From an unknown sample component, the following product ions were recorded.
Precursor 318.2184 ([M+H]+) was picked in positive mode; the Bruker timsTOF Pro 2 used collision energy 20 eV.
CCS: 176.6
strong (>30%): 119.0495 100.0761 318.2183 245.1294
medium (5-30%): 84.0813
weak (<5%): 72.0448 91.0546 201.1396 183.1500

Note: [M+H]+ assumed; M = 318.2184 - 1.0073 = 317.2111 Da.
Mass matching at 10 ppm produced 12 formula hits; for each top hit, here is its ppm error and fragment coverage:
C15H28FN3O3 -1.1 ppm, 45%
C18H27N3O2 +2.5 ppm, 100%
C16H32NO3P -2.7 ppm, 44%
C11H24FN9O +7.4 ppm, 47%
C15H31N3O2S -8.1 ppm, 45%
C18H27N3O2 was retained as the molecular formula: +2.5 ppm, RDBE 7, best fragment agreement.
Assign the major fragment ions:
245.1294 C14H17N2O2+, loss of diethylamine (C4H11N)
119.0495 C8H7O+, loss of C10H21N3O
100.0761 C5H10NO+, loss of C13H18N2O
84.0813 C5H10N+, loss of C13H18N2O2; tetrahydropyridinium (piperidine type)
72.0448 C3H6NO+, loss of C15H22N2O
Hence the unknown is CCN(CC)C(=O)N1CCC(NC(=O)c2ccccc2C)CC1, corresponding to C18H27N3O2.
